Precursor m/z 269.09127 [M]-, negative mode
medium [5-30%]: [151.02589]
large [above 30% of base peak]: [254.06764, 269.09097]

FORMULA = C13H11N5O2
FRAGMENTS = 254.06764 C12H8N5O2-
NEUTRAL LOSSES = CH3 (a methyl radical) to 254.06764
CLASS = Organoheterocyclic compounds > Diazines > Pyrimidines and pyrimidine derivatives
SMILES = Cn1nc(-c2ccccc2)nc2c(=O)n(C)c(=O)nc1-2
INSTRUMENT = Orbitrap ID-X
COLLISION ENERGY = 20% (normalized)
